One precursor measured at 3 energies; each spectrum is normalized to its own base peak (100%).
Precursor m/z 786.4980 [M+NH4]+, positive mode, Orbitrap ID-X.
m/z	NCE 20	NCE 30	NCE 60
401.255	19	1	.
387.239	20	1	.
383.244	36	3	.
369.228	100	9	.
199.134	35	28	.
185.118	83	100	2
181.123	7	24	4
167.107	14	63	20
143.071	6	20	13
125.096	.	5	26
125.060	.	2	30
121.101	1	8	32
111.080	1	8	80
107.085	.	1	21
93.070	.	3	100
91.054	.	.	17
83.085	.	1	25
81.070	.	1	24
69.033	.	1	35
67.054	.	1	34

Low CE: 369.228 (C20H33O6+) most intense. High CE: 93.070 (C7H9+) most intense.
Assign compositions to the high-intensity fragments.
401.255 C21H37O7+, 387.239 C20H35O7+, 383.244 C21H35O6+, 369.228 C20H33O6+, 199.134 C11H19O3+, 185.118 C10H17O3+, 181.123 C11H17O2+, 167.107 C10H15O2+
What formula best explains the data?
C41H68O13
Annotated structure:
CCC(O)CC1CCC(C(C)C(=O)OC(C)CC2CCC(C(C)C(=O)OC(C)CC3CCC(C(C)C(=O)OC(C)CC4CCC(C(C)C(=O)O)O4)O3)O2)O1
